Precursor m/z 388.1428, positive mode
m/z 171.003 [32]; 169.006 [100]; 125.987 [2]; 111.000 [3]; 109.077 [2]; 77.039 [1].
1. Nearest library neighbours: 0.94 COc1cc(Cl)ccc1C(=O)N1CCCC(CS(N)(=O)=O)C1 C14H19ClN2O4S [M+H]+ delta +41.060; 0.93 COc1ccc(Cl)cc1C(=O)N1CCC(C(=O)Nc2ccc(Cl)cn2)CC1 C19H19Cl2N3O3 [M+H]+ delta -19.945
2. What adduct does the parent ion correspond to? [M+H]+
3. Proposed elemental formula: C20H22ClN3O3
4. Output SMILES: COc1ccc(Cl)cc1C(=O)N1CCC(C(=O)NCc2cccnc2)CC1
5. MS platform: Bruker timsTOF Pro 2
6. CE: 40 eV
7. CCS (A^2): 184.6
